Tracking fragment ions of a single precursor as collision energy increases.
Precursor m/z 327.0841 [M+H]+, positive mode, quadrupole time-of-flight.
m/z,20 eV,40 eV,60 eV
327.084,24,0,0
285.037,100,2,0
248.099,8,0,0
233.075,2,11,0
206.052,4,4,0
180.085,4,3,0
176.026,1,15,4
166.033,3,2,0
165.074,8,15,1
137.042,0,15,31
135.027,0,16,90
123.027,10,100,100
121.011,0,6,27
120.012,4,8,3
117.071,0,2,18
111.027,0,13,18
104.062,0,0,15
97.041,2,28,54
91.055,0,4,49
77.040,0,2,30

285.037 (C11H13N2O3S2+) is most intense at low collision energy but is overtaken by 123.027 (C7H7S+) at high collision energy.
Q: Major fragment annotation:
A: 285.037 C11H13N2O3S2+, 233.075 C12H13N2OS+, 165.074 C10H13S+, 137.042 C8H9S+, 135.027 C8H7S+, 123.027 C7H7S+, 121.011 C7H5S+, 117.071 C9H9+
Q: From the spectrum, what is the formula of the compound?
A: C14H18N2O3S2
Q: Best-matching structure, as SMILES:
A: CC(C)c1ccc(SCc2nc(CS(C)(=O)=O)no2)cc1
